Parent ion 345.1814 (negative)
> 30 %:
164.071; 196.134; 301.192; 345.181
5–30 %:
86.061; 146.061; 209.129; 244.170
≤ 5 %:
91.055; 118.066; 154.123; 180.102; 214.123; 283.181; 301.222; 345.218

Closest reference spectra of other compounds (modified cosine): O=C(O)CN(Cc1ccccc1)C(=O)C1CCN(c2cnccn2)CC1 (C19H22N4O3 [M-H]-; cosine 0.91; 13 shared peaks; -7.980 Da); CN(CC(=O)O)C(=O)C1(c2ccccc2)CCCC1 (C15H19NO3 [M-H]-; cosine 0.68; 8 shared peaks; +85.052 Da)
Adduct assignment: [M-H]-
What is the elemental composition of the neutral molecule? C19H26N2O4
Main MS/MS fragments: 301.192 C18H25N2O2-; 209.129 C11H17N2O2-; 196.134 C11H18NO2-; 164.071 C9H10NO2-; 146.061 C9H8NO-; 86.061 C4H8NO-
Equivalents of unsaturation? 8
Which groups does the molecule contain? carboxylic acid; amide; benzene ring; piperidine
Report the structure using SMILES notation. CC(C)C(=O)N1CCC(C(=O)N(CC(=O)O)Cc2ccccc2)CC1
Instrument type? Orbitrap ID-X
Collision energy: 20% (normalized)
